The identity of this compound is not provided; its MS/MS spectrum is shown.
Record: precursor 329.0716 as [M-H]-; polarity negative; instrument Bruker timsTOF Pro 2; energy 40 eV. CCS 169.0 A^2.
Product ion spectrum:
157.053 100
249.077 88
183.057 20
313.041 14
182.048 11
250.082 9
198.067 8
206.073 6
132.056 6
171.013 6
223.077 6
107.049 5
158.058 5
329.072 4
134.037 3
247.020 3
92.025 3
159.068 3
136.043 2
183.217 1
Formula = C15H14N4O3S
Smiles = COc1ccccc1S(=O)(=O)Nc1cccnc1-n1cccn1
